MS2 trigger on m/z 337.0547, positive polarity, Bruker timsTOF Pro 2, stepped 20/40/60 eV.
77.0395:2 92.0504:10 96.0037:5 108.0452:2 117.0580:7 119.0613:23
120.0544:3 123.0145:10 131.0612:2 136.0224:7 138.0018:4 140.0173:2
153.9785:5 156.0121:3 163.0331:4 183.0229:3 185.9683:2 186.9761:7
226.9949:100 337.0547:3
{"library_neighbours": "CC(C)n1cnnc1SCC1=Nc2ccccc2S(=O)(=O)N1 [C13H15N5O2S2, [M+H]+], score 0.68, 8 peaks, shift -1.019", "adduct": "[M+H]+", "formula": "C12H12N6O2S2", "smiles": "C=CCn1nnnc1SCC1=Nc2ccccc2S(=O)(=O)N1"}
